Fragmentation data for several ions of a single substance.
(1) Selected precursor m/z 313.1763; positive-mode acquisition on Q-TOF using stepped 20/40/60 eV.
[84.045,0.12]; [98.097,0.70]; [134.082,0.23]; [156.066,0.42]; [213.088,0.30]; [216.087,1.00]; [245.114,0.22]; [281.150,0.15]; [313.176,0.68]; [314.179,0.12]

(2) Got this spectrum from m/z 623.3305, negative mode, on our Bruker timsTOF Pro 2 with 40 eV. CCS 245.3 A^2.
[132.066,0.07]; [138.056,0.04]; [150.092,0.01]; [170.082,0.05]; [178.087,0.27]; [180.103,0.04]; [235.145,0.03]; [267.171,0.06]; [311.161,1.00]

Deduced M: 312.1690 from 313.1763 as [M+H]+; 312.1689 from 623.3305 as [2M-H]-.
- Assigned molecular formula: C15H24N2O5
- Give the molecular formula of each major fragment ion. from the [M+H]+ precursor, 216.087 C9H14NO5+; 213.088 C9H13N2O4+; 156.066 C7H10NO3+; 134.082 C5H12NO3+; 98.097 C6H12N+
- SMILES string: C1CCCC1N1CC(C(=O)N(CCOC)CC(=O)O)CC1=O
